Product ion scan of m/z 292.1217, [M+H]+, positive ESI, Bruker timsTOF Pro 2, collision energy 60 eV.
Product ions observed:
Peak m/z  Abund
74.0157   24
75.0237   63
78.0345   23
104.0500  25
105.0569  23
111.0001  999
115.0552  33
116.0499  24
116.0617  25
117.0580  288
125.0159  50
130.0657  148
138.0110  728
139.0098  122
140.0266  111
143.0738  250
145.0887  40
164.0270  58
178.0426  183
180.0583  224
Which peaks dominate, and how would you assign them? 180.0583 C10H11ClN+; 178.0426 C10H9ClN+; 143.0738 C10H9N+; 140.0266 C7H7ClN+; 138.0110 C7H5ClN+; 130.0657 C9H8N+; 117.0580 C8H7N+; 111.0001 C6H4Cl+
Which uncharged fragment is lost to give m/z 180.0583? C5H8N2O
Elemental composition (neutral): C15H18ClN3O
Annotation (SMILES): c1cc(N2CCC(NC(=O)N3CC(=C)C3)C2)ccc1Cl
